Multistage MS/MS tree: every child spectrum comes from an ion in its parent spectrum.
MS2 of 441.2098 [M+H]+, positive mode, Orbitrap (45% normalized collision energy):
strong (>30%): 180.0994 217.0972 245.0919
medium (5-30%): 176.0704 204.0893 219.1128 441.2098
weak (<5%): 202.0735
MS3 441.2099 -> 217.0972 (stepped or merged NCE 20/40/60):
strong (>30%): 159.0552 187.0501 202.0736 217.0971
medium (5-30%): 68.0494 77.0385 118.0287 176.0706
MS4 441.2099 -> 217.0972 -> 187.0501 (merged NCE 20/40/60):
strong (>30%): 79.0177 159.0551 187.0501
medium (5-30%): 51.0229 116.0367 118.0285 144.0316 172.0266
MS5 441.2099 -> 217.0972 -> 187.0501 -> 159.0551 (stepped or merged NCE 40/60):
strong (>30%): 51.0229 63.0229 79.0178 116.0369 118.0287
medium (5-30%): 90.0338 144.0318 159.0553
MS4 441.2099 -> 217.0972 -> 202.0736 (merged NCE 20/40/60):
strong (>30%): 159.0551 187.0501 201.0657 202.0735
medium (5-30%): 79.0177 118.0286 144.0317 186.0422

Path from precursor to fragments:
C21H28F3N4O3+ -(C9H15F3N2O)-> C12H13N2O2+ -(C2H6)-> C10H7N2O2+ -(CO)-> C9H7N2O+
C21H28F3N4O3+ -(C9H15F3N2O)-> C12H13N2O2+ -(CH3)-> C11H10N2O2+
formula	C21H27F3N4O3
smiles	COc1ccc(OC)c(-c2cc(C(=O)NCC3CCN(CC(F)(F)F)CC3)n(C)n2)c1
